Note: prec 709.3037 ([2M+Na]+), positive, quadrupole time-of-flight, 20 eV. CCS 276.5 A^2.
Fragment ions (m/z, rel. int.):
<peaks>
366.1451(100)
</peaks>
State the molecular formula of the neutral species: C16H18FN7O
